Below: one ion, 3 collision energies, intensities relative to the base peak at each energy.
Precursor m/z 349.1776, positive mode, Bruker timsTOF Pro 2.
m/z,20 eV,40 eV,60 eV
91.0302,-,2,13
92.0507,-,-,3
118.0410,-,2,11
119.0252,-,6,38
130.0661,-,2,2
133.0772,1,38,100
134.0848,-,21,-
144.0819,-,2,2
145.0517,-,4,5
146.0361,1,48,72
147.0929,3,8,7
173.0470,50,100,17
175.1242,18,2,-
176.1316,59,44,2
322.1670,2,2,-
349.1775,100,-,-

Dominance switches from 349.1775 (C19H21N6O+) to 133.0772 (C8H9N2+) across the collision energy range.
What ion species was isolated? [M+H]+. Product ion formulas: 176.1316 C11H16N2+, 175.1242 C11H15N2+, 173.0470 C8H5N4O+, 134.0848 C8H10N2+, 133.0772 C8H9N2+, 119.0252 C6H3N2O+, 91.0302 C5H3N2+. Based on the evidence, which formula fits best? C19H20N6O. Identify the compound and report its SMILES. CC1CN(C)c2ccccc2N(C(=O)c2ccc(-n3cncn3)nc2)C1.
